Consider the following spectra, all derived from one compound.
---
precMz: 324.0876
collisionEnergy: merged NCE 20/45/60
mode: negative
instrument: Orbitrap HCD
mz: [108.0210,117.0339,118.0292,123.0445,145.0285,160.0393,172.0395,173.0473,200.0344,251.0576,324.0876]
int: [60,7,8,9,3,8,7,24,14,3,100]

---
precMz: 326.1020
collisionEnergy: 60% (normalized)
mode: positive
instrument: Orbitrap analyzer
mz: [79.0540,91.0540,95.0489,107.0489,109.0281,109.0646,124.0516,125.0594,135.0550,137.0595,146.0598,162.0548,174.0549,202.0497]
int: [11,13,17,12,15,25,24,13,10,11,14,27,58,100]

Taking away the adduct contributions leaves 325.0949 from 324.0876 as [M-H]-, 325.0947 from 326.1020 as [M+H]+.
Candidate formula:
C18H15NO5
Which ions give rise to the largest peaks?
from the [M-H]- precursor, 200.0344 C11H6NO3-; 173.0473 C10H7NO2-; 160.0393 C9H6NO2-; 123.0445 C7H7O2-; 108.0210 C6H4O2-
Q: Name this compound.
2-(4-methoxyphenoxy)-N-(2-oxo-2H-chromen-4-yl)acetamide
Write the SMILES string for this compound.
COc1ccc(OCC(=O)Nc2cc(=O)oc3ccccc23)cc1
